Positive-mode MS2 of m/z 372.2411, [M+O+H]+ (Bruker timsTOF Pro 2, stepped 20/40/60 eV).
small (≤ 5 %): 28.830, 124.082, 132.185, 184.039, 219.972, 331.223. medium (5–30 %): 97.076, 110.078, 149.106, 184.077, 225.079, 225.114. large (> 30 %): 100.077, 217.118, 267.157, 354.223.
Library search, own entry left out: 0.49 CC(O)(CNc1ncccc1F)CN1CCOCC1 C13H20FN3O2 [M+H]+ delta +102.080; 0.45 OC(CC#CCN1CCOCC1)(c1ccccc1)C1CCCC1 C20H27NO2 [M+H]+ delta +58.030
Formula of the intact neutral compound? C20H29N5O
What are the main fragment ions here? 354.223 C20H28N5O+; 267.157 C16H19N4+; 225.114 C13H13N4+; 100.077 C5H10NO+; 97.076 C5H9N2+
Resolved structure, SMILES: O1CCN(CC(C)CNc2nc3ccccc3nc2N2CCCC2)CC1
Identified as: N-[2-methyl-3-(morpholin-4-yl)propyl]-3-(pyrrolidin-1-yl)quinoxalin-2-amine
